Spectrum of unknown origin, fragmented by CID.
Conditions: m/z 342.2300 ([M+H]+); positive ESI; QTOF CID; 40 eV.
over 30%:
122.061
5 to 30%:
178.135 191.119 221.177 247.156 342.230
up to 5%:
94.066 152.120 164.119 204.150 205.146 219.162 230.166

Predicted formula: C19H27N5O. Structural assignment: n1c(N2CCN(C(=O)c3ccc(C)n3C)CC2)cc(C)nc1C(C)C. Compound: 4-[4-(1,5-dimethyl-1H-pyrrole-2-carbonyl)piperazin-1-yl]-6-methyl-2-(propan-2-yl)pyrimidine.
